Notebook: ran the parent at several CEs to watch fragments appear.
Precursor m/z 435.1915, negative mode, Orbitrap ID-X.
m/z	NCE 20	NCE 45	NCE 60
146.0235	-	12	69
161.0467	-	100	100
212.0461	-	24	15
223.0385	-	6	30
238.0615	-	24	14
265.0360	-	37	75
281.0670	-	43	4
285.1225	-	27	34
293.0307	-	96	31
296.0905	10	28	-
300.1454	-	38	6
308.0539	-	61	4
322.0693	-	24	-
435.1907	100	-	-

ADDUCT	[M-H]-
FRAGMENTS	322.0693 C18H12NO5-; 308.0539 C17H10NO5-; 300.1454 C17H20N2O3-; 296.0905 C17H14NO4-; 285.1225 C16H17N2O3-; 281.0670 C16H11NO4-
FORMULA	C25H28N2O5
SMILES	COc1ccc(-c2c(NC(=O)CN3CCC(C)CC3)oc3ccccc3c2=O)cc1OC
